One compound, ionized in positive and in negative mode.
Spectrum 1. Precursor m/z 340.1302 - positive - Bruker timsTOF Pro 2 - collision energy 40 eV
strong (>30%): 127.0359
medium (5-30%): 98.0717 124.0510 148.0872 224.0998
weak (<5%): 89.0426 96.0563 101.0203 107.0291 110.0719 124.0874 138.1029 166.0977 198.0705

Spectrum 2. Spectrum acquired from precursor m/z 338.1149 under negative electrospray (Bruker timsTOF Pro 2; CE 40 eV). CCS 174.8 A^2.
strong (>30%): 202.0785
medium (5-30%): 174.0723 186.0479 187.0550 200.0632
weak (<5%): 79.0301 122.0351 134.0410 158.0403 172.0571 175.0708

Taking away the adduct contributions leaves 339.1229 from 340.1302 as [M+H]+, 339.1222 from 338.1149 as [M-H]-.
Q: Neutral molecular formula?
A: C16H19F2N3OS
Q: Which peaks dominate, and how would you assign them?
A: from the [M+H]+ precursor, 224.0998 C11H12F2N3+, 148.0872 C8H10N3+, 127.0359 C7H5F2+, 124.0510 C5H6N3O+, 98.0717 C4H8N3+
Q: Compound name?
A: N-{1-[(2,5-difluorophenyl)methyl]-4-methyl-1H-pyrazol-5-yl}-2-(methylsulfanyl)butanamide
Q: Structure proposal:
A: c1nn(Cc2cc(F)ccc2F)c(NC(=O)C(CC)SC)c1C
